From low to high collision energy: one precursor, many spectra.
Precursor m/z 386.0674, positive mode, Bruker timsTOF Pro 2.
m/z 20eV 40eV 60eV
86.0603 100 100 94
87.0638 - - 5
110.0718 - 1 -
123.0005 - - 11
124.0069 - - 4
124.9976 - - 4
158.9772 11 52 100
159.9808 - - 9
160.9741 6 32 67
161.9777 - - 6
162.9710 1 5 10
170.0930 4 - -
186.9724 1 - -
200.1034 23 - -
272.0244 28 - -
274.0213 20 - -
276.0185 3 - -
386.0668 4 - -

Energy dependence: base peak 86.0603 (C4H8NO+) at low CE -> 158.9772 (C7H5Cl2+) at high CE.
Q: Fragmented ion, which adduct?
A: [M+H]+
Q: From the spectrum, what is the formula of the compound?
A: C16H17Cl2N3O4
Q: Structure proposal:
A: COCc1nc(C2COCCN2C(=O)Cc2c(Cl)cccc2Cl)no1
